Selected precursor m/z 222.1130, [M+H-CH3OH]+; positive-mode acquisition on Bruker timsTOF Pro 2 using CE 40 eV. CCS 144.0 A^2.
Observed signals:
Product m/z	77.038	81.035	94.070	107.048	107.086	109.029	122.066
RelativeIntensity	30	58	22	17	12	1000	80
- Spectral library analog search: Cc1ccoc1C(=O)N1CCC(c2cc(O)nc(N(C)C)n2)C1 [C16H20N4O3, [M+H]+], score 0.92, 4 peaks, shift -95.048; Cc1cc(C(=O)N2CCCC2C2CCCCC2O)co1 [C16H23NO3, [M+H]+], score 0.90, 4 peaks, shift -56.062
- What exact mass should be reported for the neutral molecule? 253.1314
- Best-fit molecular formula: C13H19NO4
- Which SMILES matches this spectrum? COCC1CC(OC)CN1C(=O)c1occc1C
